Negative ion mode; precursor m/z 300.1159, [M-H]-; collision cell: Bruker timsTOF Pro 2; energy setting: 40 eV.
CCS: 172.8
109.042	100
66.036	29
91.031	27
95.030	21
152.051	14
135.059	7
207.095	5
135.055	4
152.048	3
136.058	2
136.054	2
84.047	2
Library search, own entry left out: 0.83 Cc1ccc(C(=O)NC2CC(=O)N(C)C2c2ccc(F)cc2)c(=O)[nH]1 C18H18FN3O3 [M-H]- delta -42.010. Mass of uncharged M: 301.1227. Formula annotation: C16H16FN3O2. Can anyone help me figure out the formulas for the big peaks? 207.095 C11H12FN2O-; 152.051 C8H7FNO-; 135.055 C7H7N2O-; 95.030 C6H4F-; 91.031 C5H3N2-. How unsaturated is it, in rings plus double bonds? 10. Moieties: amide, lactam, benzene ring, aryl fluoride. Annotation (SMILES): O=C(NC1CCN(Cc2ccc(F)cc2)C1=O)c1ccc[nH]1.
